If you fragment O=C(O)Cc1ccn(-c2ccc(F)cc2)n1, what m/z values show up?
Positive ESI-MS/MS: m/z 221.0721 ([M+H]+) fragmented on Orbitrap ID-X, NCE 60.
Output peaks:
MZ:148.0556, y:999;
MZ:135.0477, y:724;
MZ:175.0666, y:698, label:C10H8FN2+;
MZ:123.0350, y:234;
MZ:122.0398, y:231;
MZ:113.0395, y:222;
MZ:134.0399, y:169;
MZ:128.0492, y:137, label:C9H6N+;
MZ:121.0446, y:111;
MZ:146.0399, y:105, label:C9H5FN+;
MZ:174.0588, y:82, label:C10H7FN2+;
MZ:155.0602, y:68, label:C10H7N2+;
MZ:54.0336, y:63;
MZ:75.0226, y:49, label:C6H3+;
MZ:129.0445, y:47;
MZ:95.0289, y:40, label:C6H4F+
